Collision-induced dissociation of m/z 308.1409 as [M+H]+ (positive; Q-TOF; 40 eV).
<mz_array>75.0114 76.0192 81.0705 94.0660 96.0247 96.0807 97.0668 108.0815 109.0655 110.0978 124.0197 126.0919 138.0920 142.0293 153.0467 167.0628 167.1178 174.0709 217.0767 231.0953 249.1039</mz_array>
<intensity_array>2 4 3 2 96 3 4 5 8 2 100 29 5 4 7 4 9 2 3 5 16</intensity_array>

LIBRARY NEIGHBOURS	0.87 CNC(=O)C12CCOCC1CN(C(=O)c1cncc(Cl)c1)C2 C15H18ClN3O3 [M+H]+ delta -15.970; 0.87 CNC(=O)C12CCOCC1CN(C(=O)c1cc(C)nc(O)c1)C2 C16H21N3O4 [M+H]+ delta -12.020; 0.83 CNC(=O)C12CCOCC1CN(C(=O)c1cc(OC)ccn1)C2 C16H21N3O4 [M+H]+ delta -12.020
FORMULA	C15H18FN3O3
GROUPS	amide; pyridine; pyrrolidine; aryl fluoride
SMILES	C1COCC2CN(C(=O)c3ccc(F)cn3)CC12C(=O)NC
